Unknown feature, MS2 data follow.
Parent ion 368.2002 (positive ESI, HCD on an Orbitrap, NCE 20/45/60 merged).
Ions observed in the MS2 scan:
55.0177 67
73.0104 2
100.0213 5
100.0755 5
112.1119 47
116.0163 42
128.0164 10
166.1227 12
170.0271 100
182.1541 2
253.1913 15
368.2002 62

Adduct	[M+H]+
Neutral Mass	367.1930
Precursor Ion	C18H30N3O3S+
Fragments	253.1913 C14H25N2O2+, 170.0271 C7H8NO2S+, 166.1227 C10H16NO+, 128.0164 C5H6NOS+, 116.0163 C4H6NOS+, 112.1119 C7H14N+, 100.0213 C4H6NS+, 55.0177 C3H3O+
Diagnostic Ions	100.0755 = methylene-morpholinium
Formula	C18H29N3O3S
Rdbe	6
Groups	amide; tertiary amine; piperidine; morpholine; thiazole
Smiles	C(CC(=O)N1CCC(CCN2CCOCC2)CC1)n1c(C)csc1=O
